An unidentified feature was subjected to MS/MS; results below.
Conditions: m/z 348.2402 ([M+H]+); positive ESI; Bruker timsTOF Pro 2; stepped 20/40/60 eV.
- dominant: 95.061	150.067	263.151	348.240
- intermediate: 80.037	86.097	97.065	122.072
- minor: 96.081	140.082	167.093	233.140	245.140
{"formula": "C18H29N5O2", "smiles": "CN(C)c1cnc(C(=O)NCC2(N3CCCCC3)CCOCC2)cn1", "name": "5-(dimethylamino)-N-{[4-(piperidin-1-yl)oxan-4-yl]methyl}pyrazine-2-carboxamide"}
